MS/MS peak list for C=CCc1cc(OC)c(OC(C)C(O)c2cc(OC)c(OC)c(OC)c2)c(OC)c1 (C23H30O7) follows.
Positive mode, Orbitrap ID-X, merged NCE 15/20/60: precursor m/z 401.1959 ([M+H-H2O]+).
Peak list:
strong (>30%): 193.0860 [C11H13O3+]
medium (5-30%): 103.0540 [C8H7+] 105.0696 [C8H9+] 118.0411 [C8H6O+] 133.0646 [C9H9O+] 150.0674 [C9H10O2+] 165.0910 [C10H13O2+] 208.1096 [C12H16O3+] 223.0969 [C12H15O4+]
weak (<5%): 79.0540 91.0540 [C7H7+] 121.0646 [C8H9O+] 124.0517 [C7H8O2+] 135.0439 [C8H7O2+]
